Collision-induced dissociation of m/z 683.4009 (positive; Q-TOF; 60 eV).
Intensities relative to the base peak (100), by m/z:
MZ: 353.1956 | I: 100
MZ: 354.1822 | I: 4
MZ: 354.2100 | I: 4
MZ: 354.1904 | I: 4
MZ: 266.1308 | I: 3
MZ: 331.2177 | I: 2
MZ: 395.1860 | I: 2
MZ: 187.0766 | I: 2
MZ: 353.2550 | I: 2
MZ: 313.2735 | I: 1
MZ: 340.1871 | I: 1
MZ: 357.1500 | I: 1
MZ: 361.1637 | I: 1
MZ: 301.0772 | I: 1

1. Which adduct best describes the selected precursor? [2M+Na]+
2. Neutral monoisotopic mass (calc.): 330.2056
3. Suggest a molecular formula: C18H26N4O2
4. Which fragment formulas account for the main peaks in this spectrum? 353.1956 C18H26N4NaO2+
5. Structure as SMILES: CCN(CC1CCOC1)C(=O)c1cc2cnn(C(C)C)c2nc1C
